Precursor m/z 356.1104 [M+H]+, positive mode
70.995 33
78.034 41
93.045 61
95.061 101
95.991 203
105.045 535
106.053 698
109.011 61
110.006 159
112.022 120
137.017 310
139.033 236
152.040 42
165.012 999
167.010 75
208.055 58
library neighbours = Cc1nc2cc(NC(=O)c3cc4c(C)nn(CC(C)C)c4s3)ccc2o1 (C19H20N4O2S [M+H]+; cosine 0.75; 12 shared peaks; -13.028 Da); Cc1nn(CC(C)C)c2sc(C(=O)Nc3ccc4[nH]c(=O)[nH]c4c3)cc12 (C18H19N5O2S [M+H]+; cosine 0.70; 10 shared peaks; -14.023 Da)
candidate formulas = C15H21N3O3S2 (+1.9 ppm), C11H22Cl2F3N3O2 (-2.8 ppm), C17H22ClNO3S (+6.3 ppm), C9H17F4N3O7 (+8.1 ppm); 89 CHNOPSFCl formulas within 10 ppm
formula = C15H21N3O3S2
fragments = 208.055 C9H10N3OS+; 165.012 C7H5N2OS+; 152.040 C7H8N2S+; 139.033 C6H7N2S+; 137.017 C6H5N2S+; 78.034 C5H4N+; 70.995 C3H3S+
smiles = Cc1nn(CC(C)C)c2sc(C(=O)NC3CCS(=O)(=O)C3)cc12
name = N-(1,1-dioxo-1lambda6-thiolan-3-yl)-3-methyl-1-(2-methylpropyl)-1H-thieno[2,3-c]pyrazole-5-carboxamide
instrument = Bruker timsTOF Pro 2
collision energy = 60 eV
ccs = 190.6
